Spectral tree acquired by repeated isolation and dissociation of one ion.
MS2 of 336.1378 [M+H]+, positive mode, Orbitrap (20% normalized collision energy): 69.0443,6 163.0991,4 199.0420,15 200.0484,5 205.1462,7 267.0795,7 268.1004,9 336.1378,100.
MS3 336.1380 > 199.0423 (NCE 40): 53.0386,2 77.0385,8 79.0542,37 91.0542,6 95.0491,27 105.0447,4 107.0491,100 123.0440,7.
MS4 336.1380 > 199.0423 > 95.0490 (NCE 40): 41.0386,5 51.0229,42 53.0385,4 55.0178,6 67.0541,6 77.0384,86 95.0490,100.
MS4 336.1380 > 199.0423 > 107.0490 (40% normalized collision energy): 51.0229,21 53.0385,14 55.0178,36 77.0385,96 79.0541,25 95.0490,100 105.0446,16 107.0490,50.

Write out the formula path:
C16H22N3O3S+ -(C7H11N3)-> C9H11O3S+ -(C2H4O2S)-> C7H7O+
1. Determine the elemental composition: C16H21N3O3S
2. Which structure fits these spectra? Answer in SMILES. CCOc1ccc(S(=O)(=O)N2CCCC2c2ncc[nH]2)c(C)c1
